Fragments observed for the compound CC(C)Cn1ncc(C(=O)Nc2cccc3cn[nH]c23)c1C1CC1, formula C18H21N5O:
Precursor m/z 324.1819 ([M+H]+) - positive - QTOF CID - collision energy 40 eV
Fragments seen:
Tall, above 30% of base peak: 107.0611 [C6H7N2+], 134.0723 [C7H8N3+], 135.0560 [C7H7N2O+], 163.1239 [C10H15N2+], 191.1187 [C11H15N2O+] | Medium, 5-30%: 80.0499, 268.1201 [C14H14N5O+] | Short, below 5%: 108.0451, 109.0768 [C6H9N2+], 160.0510 [C8H6N3O+], 324.1828 [C18H22N5O+]
Collision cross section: 191.3
